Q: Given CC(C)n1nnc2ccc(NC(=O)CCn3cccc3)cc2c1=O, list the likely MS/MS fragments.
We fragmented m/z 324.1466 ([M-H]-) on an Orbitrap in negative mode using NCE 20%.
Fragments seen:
[324.1442,100]
[66.0342,15]
[159.0187,7]
[253.0837,6]
[296.1383,5]
[211.0860,4]
[209.0703,3]
